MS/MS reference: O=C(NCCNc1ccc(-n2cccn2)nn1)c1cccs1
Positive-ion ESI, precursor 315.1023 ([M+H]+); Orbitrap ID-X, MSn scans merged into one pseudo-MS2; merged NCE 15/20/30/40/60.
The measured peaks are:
over 30%	110.990 [C5H3OS+] 154.032 [C7H8NOS+] 188.093 [C9H10N5+] 297.092 [C14H13N6S+] 315.102 [C14H15N6OS+]
5 to 30%	82.995 [C4H3S+] 162.077 [C7H8N5+]
up to 5%	67.029 [C3H3N2+]
